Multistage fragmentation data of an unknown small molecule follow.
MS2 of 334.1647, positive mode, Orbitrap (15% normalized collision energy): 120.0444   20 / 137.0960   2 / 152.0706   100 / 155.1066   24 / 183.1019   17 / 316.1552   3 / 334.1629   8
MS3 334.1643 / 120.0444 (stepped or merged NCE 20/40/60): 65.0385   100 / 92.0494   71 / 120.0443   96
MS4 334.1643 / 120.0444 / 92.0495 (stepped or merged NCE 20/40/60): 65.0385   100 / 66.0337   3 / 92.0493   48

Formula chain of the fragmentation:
C18H24NO5+, minus C11H18O4 gives C7H6NO+, minus CO gives C6H6N+
- Which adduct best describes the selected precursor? [M+H]+
- Provide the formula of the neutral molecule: C18H23NO5
- Structure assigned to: Benzoic acid, 2-[(3-carboxy-2,2,3-trimethylcyclopentanecarbonyl)amino]-, methyl ester
- Compound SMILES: COC(=O)c1ccccc1NC(=O)C1CCC(C)(C(=O)O)C1(C)C
